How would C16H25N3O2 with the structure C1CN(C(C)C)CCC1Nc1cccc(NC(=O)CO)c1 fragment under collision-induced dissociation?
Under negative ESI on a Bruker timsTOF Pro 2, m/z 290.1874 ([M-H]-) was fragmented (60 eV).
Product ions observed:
91.0312, 3 | 106.0538, 100 | 107.0619, 47 | 107.0696, 6
Ion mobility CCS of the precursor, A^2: 183.3
